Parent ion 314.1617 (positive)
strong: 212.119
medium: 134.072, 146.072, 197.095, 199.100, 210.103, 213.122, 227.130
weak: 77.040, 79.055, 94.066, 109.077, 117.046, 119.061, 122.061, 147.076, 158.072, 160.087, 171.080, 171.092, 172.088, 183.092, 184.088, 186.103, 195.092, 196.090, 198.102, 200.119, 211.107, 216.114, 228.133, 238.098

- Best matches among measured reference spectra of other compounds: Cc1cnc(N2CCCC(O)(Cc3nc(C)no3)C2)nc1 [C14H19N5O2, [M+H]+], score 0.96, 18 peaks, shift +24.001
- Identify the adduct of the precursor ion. [M+H]+
- Theoretical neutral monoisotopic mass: 313.1539
- Formula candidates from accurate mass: C10H25Cl2N7 (-1.4 ppm), C16H19N5O2 (+1.8 ppm), C11H20ClN9 (+4.5 ppm), C10H21F2N5O4 (-5.5 ppm), C8H24ClN9S (-6.3 ppm); 28 CHNOPSFCl formulas within 10 ppm
- Suggest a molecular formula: C16H19N5O2
- Which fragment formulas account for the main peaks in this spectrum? 227.130 C13H15N4+; 212.119 C13H14N3+; 146.072 C8H8N3+
- Canonical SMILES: Cc1noc(CC2(O)CCCN(c3nccc(C)c3C#N)C2)n1
- Instrument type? Bruker timsTOF Pro 2
- Collision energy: 40 eV
- CCS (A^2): 174.5
